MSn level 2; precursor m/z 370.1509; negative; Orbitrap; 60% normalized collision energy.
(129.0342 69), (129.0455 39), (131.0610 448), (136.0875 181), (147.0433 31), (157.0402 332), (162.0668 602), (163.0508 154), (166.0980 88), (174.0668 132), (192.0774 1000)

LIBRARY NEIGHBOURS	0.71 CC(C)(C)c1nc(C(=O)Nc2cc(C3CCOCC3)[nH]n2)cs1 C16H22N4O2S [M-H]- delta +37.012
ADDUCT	[M+HCOO]-
FORMULA	C17H19N5O2
PRECURSOR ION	C18H20N5O4-
SMILES	O=C(Cc1ccc2cn[nH]c2c1)Nc1cc(C2CCOCC2)[nH]n1
NAME	2-(1H-indazol-6-yl)-N-[5-(oxan-4-yl)-1H-pyrazol-3-yl]acetamide
